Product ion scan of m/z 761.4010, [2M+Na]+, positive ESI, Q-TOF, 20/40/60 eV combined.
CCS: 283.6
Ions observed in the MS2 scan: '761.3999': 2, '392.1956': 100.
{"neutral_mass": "369.2052", "formula": "C21H27N3O3"}
